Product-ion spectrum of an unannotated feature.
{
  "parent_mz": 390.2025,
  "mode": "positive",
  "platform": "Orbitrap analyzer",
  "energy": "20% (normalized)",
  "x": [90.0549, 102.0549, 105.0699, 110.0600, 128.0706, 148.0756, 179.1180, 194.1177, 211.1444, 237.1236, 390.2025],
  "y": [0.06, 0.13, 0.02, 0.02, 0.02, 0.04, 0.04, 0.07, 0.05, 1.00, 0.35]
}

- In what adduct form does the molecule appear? [M+H]+
- Formula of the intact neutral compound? C20H27N3O5
- Annotated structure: COc1cccc(NC(=O)N2C3CCC2CC2(C3)CN(C)C(=O)CO2)c1OC
